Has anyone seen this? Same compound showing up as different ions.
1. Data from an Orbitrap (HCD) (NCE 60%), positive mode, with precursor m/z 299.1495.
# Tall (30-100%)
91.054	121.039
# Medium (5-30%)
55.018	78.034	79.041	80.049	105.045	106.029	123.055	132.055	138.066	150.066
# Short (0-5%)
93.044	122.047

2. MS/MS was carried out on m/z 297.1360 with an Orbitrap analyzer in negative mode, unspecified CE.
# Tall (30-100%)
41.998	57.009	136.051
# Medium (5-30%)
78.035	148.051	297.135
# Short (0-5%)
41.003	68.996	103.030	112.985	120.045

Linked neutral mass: 298.1422 from 299.1495 as [M+H]+; 298.1433 from 297.1360 as [M-H]-
From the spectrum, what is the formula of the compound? C16H18N4O2
Assign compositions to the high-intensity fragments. from the [M+H]+ precursor, 150.066 C7H8N3O+, 123.055 C6H7N2O+, 121.039 C6H5N2O+, 106.029 C6H4NO+, 91.054 C7H7+
Based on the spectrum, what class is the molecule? Organoheterocyclic compounds > Pyridines and derivatives > Pyridinecarboxylic acids and derivatives
Elucidated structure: c1ccccc1CNC(=O)CCNNC(=O)c1ccncc1
Any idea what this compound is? Nialamide
